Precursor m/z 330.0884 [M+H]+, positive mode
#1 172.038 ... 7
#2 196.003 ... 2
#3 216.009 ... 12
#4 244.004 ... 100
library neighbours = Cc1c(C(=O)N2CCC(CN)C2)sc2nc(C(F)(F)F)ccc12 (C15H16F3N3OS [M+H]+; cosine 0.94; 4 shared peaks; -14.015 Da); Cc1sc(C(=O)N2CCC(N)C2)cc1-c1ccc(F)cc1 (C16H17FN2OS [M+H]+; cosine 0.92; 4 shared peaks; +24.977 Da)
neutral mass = 329.0810
candidate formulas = C14H14F3N3OS (+0.5 ppm), C12H17ClN5O2P (+0.9 ppm), C10H18Cl2FN5O2 (-3.1 ppm), C9H17F2N5O2S2 (+5.9 ppm); 75 CHNOPSFCl formulas within 10 ppm
formula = C14H14F3N3OS
smiles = Cc1c(C(=O)N2CCC(N)C2)sc2nc(C(F)(F)F)ccc12
instrument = Bruker timsTOF Pro 2
collision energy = 40 eV
ccs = 174.7
